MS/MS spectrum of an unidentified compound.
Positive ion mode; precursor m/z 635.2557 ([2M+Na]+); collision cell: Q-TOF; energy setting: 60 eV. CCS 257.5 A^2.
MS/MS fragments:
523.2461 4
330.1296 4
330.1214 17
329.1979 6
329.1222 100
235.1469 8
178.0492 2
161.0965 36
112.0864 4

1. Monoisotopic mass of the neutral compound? 306.1328
2. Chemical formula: C14H18N4O4
3. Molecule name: 1-[(3R,4S)-4-hydroxyoxolan-3-yl]-N-methyl-N-[(2-methylfuran-3-yl)methyl]-1H-1,2,3-triazole-4-carboxamide
4. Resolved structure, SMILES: Cc1occc1CN(C)C(=O)c1cn(C2COCC2O)nn1
